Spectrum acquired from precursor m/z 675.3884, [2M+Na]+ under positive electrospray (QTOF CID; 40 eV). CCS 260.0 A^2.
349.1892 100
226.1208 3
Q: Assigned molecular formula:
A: C20H26N2O2
Q: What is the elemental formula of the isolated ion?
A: C40H52N4NaO4+
Q: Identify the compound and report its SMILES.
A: O=C(NCC1=CCCC1)N1CCCC2OC(c3ccccc3)CC21
